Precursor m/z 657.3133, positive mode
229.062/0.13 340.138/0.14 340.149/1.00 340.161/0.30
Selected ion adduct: [2M+Na]+
What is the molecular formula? C18H23NO4
Peak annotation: 340.149 C18H23NNaO4+
What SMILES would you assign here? COc1ccc2c(c1)CCCC2CC(=O)N1CCC(C(=O)O)C1
Give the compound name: 1-[2-(6-methoxy-1,2,3,4-tetrahydronaphthalen-1-yl)acetyl]pyrrolidine-3-carboxylic acid
MS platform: Bruker timsTOF Pro 2
CE: 40 eV
CCS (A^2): 233.9
